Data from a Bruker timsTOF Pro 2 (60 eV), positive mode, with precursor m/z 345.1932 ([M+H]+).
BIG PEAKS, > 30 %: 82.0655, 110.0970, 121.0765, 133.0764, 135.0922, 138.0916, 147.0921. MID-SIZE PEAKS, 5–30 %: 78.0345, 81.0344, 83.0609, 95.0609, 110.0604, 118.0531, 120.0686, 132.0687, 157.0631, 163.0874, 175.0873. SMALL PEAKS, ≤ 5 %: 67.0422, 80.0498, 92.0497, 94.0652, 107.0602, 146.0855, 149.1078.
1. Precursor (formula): C18H25N4O3+
2. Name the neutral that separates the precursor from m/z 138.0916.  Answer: C10H13N3O2
3. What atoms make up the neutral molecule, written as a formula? C18H24N4O3
4. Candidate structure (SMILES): CCN1C(=O)CCC(CNC(=O)Cc2ccco2)C1c1nccn1C
